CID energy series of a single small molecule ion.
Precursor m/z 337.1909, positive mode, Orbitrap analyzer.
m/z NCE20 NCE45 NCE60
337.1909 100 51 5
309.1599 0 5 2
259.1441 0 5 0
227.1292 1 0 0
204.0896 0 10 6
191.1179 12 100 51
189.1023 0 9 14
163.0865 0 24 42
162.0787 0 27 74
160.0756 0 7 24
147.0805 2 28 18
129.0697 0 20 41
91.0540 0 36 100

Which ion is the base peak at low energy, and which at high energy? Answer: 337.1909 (C21H25N2O2+) and 91.0540 (C7H7+), respectively.
adduct: [M+H]+
fragments: 204.0896 C11H12N2O2+, 191.1179 C11H15N2O+, 189.1023 C11H13N2O+, 163.0865 C9H11N2O+, 162.0787 C9H10N2O+, 160.0756 C10H10NO+, 147.0805 C10H11O+, 129.0697 C10H9+
formula: C21H24N2O2
smiles: CCN1C(=O)CCc2cc(NC(=O)CCCc3ccccc3)ccc21
